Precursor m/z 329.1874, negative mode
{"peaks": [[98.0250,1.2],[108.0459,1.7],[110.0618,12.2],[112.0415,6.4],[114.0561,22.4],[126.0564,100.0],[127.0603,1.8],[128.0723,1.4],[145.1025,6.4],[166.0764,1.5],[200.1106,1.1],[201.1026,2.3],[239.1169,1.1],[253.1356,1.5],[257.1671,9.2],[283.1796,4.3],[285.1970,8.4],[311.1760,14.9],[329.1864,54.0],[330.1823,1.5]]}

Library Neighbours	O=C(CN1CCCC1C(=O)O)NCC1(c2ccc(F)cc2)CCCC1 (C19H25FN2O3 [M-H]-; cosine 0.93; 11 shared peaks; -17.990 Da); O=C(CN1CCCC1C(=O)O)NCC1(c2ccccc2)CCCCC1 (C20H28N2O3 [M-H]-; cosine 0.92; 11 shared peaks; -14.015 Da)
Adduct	[M-H]-
Neutral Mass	330.1943
Candidate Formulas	C19H26N2O3 (+1.0 ppm), C14H29F3N2OS (-1.8 ppm), C13H27N6O2P (+4.1 ppm), C14H26F4N2O2 (+5.0 ppm), C12H23FN8O2 (+5.7 ppm); 26 CHNOPSFCl formulas within 10 ppm
Formula	C19H26N2O3
Fragments	311.1760 C19H23N2O2-; 257.1671 C16H21N2O-; 126.0564 C6H8NO2-; 114.0561 C5H8NO2-; 110.0618 C6H8NO-
Neutral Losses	H2O (water) to 311.1760
Smiles	C(C(=O)NCC1(c2ccccc2)CCCC1)N1CCCC1C(=O)O
Instrument	Bruker timsTOF Pro 2
Collision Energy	40 eV
Ccs	182.2
